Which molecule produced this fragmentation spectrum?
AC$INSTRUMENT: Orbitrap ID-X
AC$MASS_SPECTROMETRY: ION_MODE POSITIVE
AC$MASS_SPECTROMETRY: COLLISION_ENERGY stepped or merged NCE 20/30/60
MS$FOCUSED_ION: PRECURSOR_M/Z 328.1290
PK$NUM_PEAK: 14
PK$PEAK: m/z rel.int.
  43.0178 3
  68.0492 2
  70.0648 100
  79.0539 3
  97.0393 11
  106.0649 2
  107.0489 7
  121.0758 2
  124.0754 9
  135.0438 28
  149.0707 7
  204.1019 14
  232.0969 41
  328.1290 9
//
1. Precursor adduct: [M+H]+
2. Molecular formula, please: C17H17N3O4
3. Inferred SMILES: O=C(C1COc2ccccc2O1)N1CCC(Oc2cccnn2)C1
